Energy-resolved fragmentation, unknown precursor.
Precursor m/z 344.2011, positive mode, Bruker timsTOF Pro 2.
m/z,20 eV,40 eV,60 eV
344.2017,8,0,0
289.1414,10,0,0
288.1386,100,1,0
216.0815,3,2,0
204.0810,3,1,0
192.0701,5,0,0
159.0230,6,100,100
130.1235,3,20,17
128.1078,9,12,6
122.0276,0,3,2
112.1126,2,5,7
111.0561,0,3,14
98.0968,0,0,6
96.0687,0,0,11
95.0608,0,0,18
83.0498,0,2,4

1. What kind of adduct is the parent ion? [M+H]+
2. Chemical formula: C16H29N3O3S
3. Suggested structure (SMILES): CCN(CC1CCOC1)S(=O)(=O)c1c(C)nn(C(C)(C)C)c1C
